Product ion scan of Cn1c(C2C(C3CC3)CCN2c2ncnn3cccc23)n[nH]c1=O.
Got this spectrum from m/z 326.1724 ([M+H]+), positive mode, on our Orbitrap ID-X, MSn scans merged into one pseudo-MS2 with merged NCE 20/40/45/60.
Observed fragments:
- intense, >30%: 326.1726 / 147.0665 / 227.1293 / 192.1132
- moderate, 5-30%: 93.0698 / 82.0287 / 112.0504 / 64.0181 / 91.0541 / 55.0290 / 95.0491 / 81.0447 / 135.0664 / 51.0229
- faint, <5%: 164.0819 / 79.0540 / 150.0661 / 100.0504 / 120.0556 / 180.1130
